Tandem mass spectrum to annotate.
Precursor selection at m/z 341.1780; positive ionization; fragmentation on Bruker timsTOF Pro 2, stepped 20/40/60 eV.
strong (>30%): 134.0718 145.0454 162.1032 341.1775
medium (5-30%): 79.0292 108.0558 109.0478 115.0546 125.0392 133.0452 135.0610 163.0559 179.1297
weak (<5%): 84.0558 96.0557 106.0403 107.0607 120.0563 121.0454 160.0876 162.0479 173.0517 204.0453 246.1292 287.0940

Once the [M+H]+ adduct is accounted for, M = 341.1780 - 1.0073 = 340.1707 Da.
Of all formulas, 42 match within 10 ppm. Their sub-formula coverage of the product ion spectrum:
C16H22F2N4O2 -1.1 ppm, 93%
C19H21FN4O +2.3 ppm, 96%
C12H18F2N10 +6.8 ppm, 87%
C16H25FN4OS -7.6 ppm, 93%
Assigned: C19H21FN4O; ppm error +2.3; rings + double bonds 11.
Fragment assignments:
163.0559 C10H8FO+, loss of C9H14N4
145.0454 C10H6F+, loss of C9H16N4O
135.0610 C9H8F+, loss of C10H14N4O
134.0718 C7H8N3+, loss of C12H14FNO
133.0452 C9H6F+, loss of C10H16N4O
115.0546 C9H7+, loss of C10H15FN4O
108.0558 C5H6N3+, loss of C14H16FNO
Candidate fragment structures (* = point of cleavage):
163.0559 *C(=O)C1CC1c1ccc(F)cc1
135.0610 *C1CC1c1ccc(F)cc1
133.0452 *C1CC1c1ccc(F)cc1
115.0546 *c1ccc(C2CC2*)cc1
Assigned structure O=C(NC1CCCN(c2ncccn2)C1)C1CC1c1ccc(F)cc1; molecular formula C19H21FN4O.
